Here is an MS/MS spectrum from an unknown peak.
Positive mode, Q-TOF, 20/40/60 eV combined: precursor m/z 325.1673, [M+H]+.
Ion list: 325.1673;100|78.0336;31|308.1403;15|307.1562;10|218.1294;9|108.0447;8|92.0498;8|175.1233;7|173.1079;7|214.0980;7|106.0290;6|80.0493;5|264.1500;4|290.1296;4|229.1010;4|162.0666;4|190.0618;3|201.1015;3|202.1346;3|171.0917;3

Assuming [M+H]+, what neutral mass results? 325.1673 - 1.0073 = 324.1600 Da.
32 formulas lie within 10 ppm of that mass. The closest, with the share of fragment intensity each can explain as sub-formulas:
C15H21FN4O3 +0.8 ppm, 84%
C9H22FN8O2P +4.0 ppm, 93%
C18H20N4O2 +4.3 ppm, 92%
C13H21ClN8 +7.0 ppm, 82%
Tie-break: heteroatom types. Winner C18H20N4O2 (+4.3 ppm, RDBE 11); runner-up C9H22FN8O2P needs more element kinds.
So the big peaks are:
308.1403 C18H18N3O2+, loss of ammonia (H3N)
307.1562 C18H19N4O+, loss of water (H2O)
218.1294 C12H16N3O+, loss of C6H5NO
175.1233 C11H15N2+, loss of C7H6N2O2
108.0447 C6H6NO+, loss of C12H15N3O
92.0498 C6H6N+, loss of C12H15N3O2
78.0336 C5H4N+, loss of C13H17N3O2
Substructure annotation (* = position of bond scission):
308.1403 *C(=O)c1ccc(N2CCCCC2)c(NC(=O)c2ccccn2)c1
218.1294 *Nc1cc(C(N)=O)ccc1N1CCCCC1
175.1233 *Nc1cc(*)ccc1N1CCCCC1
108.0447 *C(=O)c1ccccn1
On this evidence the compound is N-[5-carbamoyl-2-(piperidin-1-yl)phenyl]pyridine-2-carboxamide (C18H20N4O2), SMILES NC(=O)c1ccc(N2CCCCC2)c(NC(=O)c2ccccn2)c1.
